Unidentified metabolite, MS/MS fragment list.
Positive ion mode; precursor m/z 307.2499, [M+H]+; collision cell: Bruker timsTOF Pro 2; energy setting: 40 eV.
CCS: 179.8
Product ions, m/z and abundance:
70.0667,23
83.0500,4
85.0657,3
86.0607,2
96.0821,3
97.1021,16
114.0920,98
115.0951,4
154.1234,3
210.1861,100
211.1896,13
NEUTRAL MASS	306.2420
PRECURSOR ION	C17H31N4O+
FRAGMENTS	210.1861 C13H24NO+, 114.0920 C6H12NO+, 97.1021 C7H13+, 83.0500 C5H7O+, 70.0667 C4H8N+
FORMULA	C17H30N4O
RDBE	5
GROUPS	tertiary amine
SMILES	Cc1nnc(CN(CC2CCCO2)C2CCC(C)CC2)n1C
NAME	N-[(4,5-dimethyl-4H-1,2,4-triazol-3-yl)methyl]-4-methyl-N-[(oxolan-2-yl)methyl]cyclohexan-1-amine
